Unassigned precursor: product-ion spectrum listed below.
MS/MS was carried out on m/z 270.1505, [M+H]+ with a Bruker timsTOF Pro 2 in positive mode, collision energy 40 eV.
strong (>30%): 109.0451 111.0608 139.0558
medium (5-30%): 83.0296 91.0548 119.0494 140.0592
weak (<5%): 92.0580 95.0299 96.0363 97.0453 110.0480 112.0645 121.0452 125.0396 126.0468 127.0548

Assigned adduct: [M+H]+. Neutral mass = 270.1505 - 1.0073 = 269.1432 Da.
10 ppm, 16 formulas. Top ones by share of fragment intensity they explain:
C14H20FNO3 +1.9 ppm, 93%
C17H19NO2 +6.1 ppm, 53%
C12H17F2N5 -7.4 ppm, 57%
C9H23N3O4S +8.5 ppm, 81%
Checked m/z 95.0299 again - fits C6H4F+ under C14H20FNO3, nothing fits under C9H23N3O4S.
Top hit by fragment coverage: C14H20FNO3 [+1.9 ppm, RDBE 5]
Diagnostic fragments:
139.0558 C8H8FO+, loss of C6H13NO2
121.0452 C8H6F+, loss of C6H15NO3
119.0494 C8H7O+, loss of C6H14FNO2
111.0608 C7H8F+, loss of C7H13NO3
109.0451 C7H6F+, loss of C7H15NO3; fluorobenzyl
95.0299 C6H4F+, loss of C8H17NO3
83.0296 C5H4F+, loss of C9H17NO3
The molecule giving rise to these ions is CCC(C)(CO)NC(=O)COc1cc(C)ccc1F (C14H20FNO3).
